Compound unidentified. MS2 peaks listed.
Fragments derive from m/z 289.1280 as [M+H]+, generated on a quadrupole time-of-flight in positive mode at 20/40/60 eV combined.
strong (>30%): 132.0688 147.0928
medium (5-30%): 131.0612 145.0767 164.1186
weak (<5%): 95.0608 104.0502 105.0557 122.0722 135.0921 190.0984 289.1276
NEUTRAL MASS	288.1198
PRECURSOR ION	C12H16F3N4O+
FRAGMENTS	190.0984 C10H12N3O+, 164.1186 C9H14N3+
FORMULA	C12H15F3N4O
RDBE	6
GROUPS	urea; pyrimidine; trifluoromethyl
SMILES	C(F)(F)(F)CNC(=O)NC(c1nccc(C)n1)C1CC1
NAME	1-[cyclopropyl(4-methylpyrimidin-2-yl)methyl]-3-(2,2,2-trifluoroethyl)urea
